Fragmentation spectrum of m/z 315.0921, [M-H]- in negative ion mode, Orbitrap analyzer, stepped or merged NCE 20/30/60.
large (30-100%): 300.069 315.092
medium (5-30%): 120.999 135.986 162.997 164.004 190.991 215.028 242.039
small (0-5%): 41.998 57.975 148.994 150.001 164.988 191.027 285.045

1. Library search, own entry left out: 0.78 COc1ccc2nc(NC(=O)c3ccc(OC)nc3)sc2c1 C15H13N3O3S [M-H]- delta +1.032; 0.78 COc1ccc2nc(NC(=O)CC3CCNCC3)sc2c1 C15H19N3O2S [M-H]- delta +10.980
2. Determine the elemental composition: C15H16N4O2S
3. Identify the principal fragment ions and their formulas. 300.069 C14H12N4O2S-; 242.039 C12H8N3OS-; 190.991 C8H3N2O2S-; 164.004 C7H4N2OS-; 162.997 C7H3N2OS-; 120.999 C6H3NS-
4. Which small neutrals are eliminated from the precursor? CH3 (a methyl radical) to 300.069
5. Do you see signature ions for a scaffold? 41.998 = cyanate
6. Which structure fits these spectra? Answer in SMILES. n1c(C)cc(C(=O)Nc2nc3ccc(OC)cc3s2)n1CC
